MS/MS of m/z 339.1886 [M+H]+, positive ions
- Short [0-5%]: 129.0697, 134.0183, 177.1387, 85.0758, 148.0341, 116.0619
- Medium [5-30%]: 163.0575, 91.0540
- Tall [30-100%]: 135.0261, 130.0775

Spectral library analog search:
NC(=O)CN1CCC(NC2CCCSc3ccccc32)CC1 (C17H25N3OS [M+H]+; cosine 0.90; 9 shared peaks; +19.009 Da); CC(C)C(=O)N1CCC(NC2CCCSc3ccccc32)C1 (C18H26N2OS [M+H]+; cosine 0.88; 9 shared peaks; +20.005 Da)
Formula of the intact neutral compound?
C21H26N2S
Functional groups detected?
tertiary amine, thioether, benzene ring, piperazine
Molecular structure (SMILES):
c1ccc(CN2CCN(C3CCCSc4ccccc43)CC2)cc1
What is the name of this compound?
1-benzyl-4-(2,3,4,5-tetrahydro-1-benzothiepin-5-yl)piperazine
MS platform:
Orbitrap ID-X
CE:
60% (normalized)
